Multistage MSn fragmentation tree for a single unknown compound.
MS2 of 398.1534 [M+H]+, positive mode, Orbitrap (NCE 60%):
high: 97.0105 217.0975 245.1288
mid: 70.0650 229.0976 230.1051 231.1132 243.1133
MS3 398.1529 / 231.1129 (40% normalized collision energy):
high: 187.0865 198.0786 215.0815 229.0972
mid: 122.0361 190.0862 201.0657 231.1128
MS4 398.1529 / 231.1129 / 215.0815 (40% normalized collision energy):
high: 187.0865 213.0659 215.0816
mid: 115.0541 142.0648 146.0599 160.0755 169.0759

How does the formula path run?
C21H24N3O3S+, minus C8H9NOS gives C13H15N2O2+, minus CH4 gives C12H11N2O2+
1. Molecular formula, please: C21H23N3O3S
2. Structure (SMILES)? C1CN(C(=O)Cc2cccs2)Cc2cc(-c3ccc(OC)c(OC)c3)nn2C1
